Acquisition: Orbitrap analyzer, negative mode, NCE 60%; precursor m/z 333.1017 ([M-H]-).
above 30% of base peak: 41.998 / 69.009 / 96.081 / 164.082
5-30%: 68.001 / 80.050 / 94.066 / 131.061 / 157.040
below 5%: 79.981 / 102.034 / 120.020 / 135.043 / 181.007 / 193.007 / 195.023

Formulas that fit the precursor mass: C12H24F2O4S2 (+1.7 ppm), C14H20ClFN2O4 (-1.8 ppm), C11H23FO8S (-2.4 ppm), C15H18N4O3S (-2.9 ppm), C14H23Cl2F3O (+3.5 ppm); 37 CHNOPSFCl formulas within 5 ppm. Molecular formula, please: C15H18N4O3S. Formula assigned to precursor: C15H17N4O3S-. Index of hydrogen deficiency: 9. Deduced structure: CCC(C#N)(CC)c1nc(Cc2cccc(S(N)(=O)=O)c2)no1.
